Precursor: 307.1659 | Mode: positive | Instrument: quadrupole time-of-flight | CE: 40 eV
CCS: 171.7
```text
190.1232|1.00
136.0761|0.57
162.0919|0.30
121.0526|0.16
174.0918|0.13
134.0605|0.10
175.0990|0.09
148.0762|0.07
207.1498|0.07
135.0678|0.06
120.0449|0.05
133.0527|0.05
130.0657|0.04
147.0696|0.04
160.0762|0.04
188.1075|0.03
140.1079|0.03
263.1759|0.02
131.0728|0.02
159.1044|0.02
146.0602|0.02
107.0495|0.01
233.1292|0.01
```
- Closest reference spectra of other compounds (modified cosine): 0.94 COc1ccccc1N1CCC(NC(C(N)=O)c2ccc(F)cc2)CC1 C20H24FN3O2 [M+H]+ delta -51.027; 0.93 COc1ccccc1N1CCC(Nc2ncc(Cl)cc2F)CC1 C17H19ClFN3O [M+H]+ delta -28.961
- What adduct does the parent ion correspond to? [M+H]+
- Possible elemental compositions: C16H22N2O4 (+2.2 ppm), C14H19FN6O (-5.9 ppm), C7H21F3N8S (+7.9 ppm), C13H26N2O4S (-8.8 ppm), C11H20F2N6O2 (-9.7 ppm); 24 CHNOPSFCl formulas within 10 ppm
- Formula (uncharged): C16H22N2O4
- Key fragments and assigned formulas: 190.1232 C12H16NO+; 175.0990 C11H13NO+; 174.0918 C11H12NO+; 162.0919 C10H12NO+; 148.0762 C9H10NO+; 136.0761 C8H10NO+; 134.0605 C8H8NO+; 121.0526 C7H7NO+
- Loss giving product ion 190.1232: C4H7NO3
- Best-matching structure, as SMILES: COc1ccccc1N1CCC(NC(=O)C(C)C(=O)O)CC1
